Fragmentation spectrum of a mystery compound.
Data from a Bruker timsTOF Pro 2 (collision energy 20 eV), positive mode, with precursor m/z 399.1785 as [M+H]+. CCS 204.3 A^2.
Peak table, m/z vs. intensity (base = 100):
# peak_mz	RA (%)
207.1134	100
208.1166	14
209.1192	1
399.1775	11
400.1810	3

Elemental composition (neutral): C19H22N6O4. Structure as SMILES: Cc1cc(C(=O)Nc2cnn(CC3CCCCN3C(=O)c3cc(C)no3)c2)on1.
